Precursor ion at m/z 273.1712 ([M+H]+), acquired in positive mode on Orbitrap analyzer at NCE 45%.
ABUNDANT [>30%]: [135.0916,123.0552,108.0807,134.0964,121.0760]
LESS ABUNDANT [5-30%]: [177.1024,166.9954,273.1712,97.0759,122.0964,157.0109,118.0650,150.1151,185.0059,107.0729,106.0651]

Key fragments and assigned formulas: 177.1024 C10H13N2O+; 135.0916 C8H11N2+; 134.0964 C9H12N+; 123.0552 C6H7N2O+; 122.0964 C8H12N+; 121.0760 C7H9N2+; 108.0807 C7H10N+; 97.0759 C5H9N2+
Which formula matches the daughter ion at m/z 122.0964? C8H12N+
Loss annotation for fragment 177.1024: C5H8N2
Best-fit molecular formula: C15H20N4O
Sum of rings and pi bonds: 8
Best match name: N-[1-(3-ethylpyridin-4-yl)ethyl]-1,3-dimethyl-1H-pyrazole-5-carboxamide
Output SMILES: c1cc(C(C)NC(=O)c2cc(C)nn2C)c(CC)cn1
